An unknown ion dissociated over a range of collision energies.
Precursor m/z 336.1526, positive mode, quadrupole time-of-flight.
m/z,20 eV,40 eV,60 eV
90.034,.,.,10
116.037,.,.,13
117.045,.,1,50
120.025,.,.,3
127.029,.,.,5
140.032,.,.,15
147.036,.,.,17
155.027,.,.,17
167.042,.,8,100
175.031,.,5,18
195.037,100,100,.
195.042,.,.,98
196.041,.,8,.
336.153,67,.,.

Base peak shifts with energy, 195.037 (C9H5F2N2O+) first, then 167.042 (C8H5F2N2+) at the top of the ramp.
{"adduct": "[M+H]+", "fragments": "195.037 C9H5F2N2O+, 167.042 C8H5F2N2+, 116.037 C7H4N2+", "formula": "C17H19F2N3O2", "smiles": "O=C(c1cccc2[nH]c(C(F)F)nc12)N(CC1CCOC1)C1CC1"}
